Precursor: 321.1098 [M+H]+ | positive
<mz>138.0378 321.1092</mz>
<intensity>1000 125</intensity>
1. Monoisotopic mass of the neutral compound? 320.1017
2. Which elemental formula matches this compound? C16H20N2OS2
3. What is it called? [(3S,4R)-1-[(2-cyclopropyl-1,3-thiazol-5-yl)methyl]-4-(thiophen-3-yl)pyrrolidin-3-yl]methanol
4. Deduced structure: OCC1CN(Cc2cnc(C3CC3)s2)CC1c1ccsc1
5. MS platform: Bruker timsTOF Pro 2
6. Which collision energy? 20 eV
7. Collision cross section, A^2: 178.7
